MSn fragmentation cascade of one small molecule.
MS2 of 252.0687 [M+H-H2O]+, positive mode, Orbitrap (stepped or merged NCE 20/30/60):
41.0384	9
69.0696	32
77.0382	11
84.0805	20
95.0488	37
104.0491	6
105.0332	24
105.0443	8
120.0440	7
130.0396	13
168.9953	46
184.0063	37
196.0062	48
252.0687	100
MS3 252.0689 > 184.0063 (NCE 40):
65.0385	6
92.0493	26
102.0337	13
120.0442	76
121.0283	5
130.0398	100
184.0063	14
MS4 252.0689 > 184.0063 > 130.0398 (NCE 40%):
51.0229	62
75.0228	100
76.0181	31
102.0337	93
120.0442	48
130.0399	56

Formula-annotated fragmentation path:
C12H14NO3S+ -(C5H8)-> C7H6NO3S+
{"formula": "C12H15NO4S", "smiles": "O=C(O)c1ccccc1S(=O)(=O)N1CCCCC1"}
